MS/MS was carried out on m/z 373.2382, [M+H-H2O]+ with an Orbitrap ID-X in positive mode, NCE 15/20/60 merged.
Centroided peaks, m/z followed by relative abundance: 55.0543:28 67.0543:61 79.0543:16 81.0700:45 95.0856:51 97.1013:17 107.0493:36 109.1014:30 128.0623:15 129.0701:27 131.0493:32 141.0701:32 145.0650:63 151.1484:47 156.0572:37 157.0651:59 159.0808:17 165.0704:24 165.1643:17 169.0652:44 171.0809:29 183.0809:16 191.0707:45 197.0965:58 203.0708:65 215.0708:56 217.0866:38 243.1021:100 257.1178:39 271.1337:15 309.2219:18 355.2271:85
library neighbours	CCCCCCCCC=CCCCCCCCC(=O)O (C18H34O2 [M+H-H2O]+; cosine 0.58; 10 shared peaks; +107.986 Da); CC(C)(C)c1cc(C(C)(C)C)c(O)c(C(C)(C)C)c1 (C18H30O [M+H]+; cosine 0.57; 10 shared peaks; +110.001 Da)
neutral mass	390.2406
candidate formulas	C24H38S2 (0.0 ppm), C23H34O5 (+2.2 ppm), C21H36F2O2S (+2.8 ppm); 20 CHNOPSFCl formulas within 5 ppm
formula	C23H34O5
fragments	355.2271 C23H31O3+, 243.1021 C15H15O3+, 215.0708 C13H11O3+, 203.0708 C12H11O3+, 197.0965 C14H13O+, 157.0651 C11H9O+, 145.0650 C10H9O+, 67.0543 C5H7+
neutral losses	H2O (water) to 355.2271
class	Benzenoids > Benzene and substituted derivatives > Phenoxyacetic acid derivatives
smiles	CCCCCC(O)CCC1C(O)CC2Cc3c(cccc3OCC(=O)O)CC21
name	Treprostinil
